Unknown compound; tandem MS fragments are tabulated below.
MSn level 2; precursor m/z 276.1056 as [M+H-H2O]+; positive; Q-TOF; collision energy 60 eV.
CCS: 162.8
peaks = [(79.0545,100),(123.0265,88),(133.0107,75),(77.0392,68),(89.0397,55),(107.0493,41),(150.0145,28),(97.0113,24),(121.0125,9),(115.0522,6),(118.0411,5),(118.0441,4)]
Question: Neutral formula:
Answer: C15H19NO3S
Question: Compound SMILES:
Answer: CC(CN(C(=O)C1CC1c1ccsc1)C1CC1)C(=O)O
